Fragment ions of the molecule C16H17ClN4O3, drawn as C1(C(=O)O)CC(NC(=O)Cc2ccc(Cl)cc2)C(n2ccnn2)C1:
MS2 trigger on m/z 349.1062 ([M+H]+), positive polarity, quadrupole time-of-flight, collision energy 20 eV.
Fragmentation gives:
82.0653/18[C5H8N+] 125.0159/7[C7H6Cl+] 128.0712/100[C6H10NO2+] 151.0870/5 168.0905/4 169.0972/34 179.0920/5[C8H11N4O+] 197.1034/27[C8H13N4O2+] 234.0704/8[C13H13ClNO+] 303.0911/5 321.1006/14 349.1068/92[C16H18ClN4O3+]
Collision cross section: 171.8
